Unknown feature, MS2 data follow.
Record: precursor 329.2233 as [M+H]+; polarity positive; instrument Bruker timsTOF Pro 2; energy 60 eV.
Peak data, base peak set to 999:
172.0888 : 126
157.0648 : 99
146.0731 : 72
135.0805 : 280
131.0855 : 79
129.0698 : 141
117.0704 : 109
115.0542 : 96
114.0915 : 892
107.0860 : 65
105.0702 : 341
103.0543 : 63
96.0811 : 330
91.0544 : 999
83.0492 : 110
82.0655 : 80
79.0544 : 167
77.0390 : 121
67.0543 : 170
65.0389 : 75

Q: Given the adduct [M+H]+, what is the neutral mass? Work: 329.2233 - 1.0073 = 328.2160 Da.
At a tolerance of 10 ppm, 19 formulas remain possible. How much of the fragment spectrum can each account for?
C17H29FN2O3 -0.6 ppm, 82%
C20H28N2O2 +2.9 ppm, 100%
C13H25FN8O +7.6 ppm, 92%
Consensus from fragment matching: C20H28N2O2 (+2.9 ppm error, RDBE 8).
MS2 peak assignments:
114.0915 C6H12NO+, loss of C14H17NO
105.0702 C8H9+, loss of C12H20N2O2
96.0811 C6H10N+, loss of C14H19NO2
91.0544 C7H7+, loss of C13H22N2O2; benzyl/tropylium
67.0543 C5H7+, loss of C15H22N2O2
ID: O=C(NCC1CCCCC1c1ccccc1)N1CC2COCC2C1  FORMULA: C20H28N2O2
